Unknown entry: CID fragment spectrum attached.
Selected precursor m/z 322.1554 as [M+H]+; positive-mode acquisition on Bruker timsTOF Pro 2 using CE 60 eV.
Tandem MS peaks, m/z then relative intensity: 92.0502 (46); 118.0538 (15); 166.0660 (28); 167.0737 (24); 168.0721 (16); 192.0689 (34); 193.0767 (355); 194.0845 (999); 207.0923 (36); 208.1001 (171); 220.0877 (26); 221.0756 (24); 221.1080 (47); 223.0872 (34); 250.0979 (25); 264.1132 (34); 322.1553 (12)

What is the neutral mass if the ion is [M+H]+? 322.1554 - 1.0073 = 321.1481 Da.
Note: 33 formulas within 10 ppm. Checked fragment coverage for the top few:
C19H19N3O2 +1.2 ppm, 95%
C9H17F2N9O2 +2.5 ppm, 33%
C12H16FN9O +6.0 ppm, 98%
C17H18F3N3 +8.8 ppm, 68%
C15H15N9 +9.6 ppm, 94%
Candidates C19H19N3O2 and C12H16FN9O share identical fragment coverage; final call C19H19N3O2 (+1.2 ppm, RDBE 12).
Annotated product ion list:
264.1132 C16H14N3O+, loss of C3H6O
194.0845 C13H10N2+, loss of C6H10NO2
193.0767 C13H9N2+, loss of C6H11NO2
192.0689 C13H8N2+, loss of C6H12NO2
92.0502 C6H6N+, loss of C13H14N2O2
The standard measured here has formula C19H19N3O2 and structure CC1C(O)CCN1C(=O)c1ccc(-n2cnc3ccccc32)cc1.
